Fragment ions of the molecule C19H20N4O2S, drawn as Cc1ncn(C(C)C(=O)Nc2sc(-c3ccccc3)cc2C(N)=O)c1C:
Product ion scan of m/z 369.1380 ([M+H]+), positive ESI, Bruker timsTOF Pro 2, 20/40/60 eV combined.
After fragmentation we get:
228.049 100
352.113 54
369.139 47
256.044 18
97.077 13
173.043 9
214.033 9
167.073 7
200.054 6
115.055 5
202.033 4
199.046 3
